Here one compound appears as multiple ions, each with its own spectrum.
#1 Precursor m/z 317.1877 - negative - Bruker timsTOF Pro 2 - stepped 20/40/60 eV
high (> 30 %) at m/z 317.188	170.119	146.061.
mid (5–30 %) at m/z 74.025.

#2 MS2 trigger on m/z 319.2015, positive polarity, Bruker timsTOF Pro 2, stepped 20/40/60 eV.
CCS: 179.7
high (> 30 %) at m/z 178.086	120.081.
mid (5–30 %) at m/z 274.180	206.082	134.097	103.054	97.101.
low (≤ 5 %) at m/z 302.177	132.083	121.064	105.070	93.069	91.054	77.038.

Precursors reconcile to 318.1950 from 317.1877 as [M-H]-; 318.1942 from 319.2015 as [M+H]+.
Formula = C18H26N2O3
Fragments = from the [M+H]+ precursor, 274.180 C17H24NO2+; 178.086 C10H12NO2+; 120.081 C8H10N+; 103.054 C8H7+; 97.101 C7H13+
Smiles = CC1CCCC(OCC(=O)NC(Cc2ccccc2)C(N)=O)C1
